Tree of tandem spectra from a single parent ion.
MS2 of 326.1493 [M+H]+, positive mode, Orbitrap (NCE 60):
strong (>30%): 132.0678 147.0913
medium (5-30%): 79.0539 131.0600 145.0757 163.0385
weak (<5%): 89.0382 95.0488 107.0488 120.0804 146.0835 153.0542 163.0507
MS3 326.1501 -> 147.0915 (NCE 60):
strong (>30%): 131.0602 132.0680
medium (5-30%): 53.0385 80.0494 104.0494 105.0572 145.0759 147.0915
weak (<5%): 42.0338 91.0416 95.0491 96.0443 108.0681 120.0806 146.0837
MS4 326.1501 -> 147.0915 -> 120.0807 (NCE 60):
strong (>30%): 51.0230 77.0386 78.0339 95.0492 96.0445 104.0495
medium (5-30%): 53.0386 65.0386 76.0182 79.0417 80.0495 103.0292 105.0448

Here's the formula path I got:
C18H20N3O3+ -(C9H9NO3)-> C9H11N2+ -(CHN)-> C8H10N+
- So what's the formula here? C18H19N3O3
- Candidate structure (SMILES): Cc1ccnc(C(NC(=O)c2ccc(CC(=O)O)cc2)C2CC2)n1
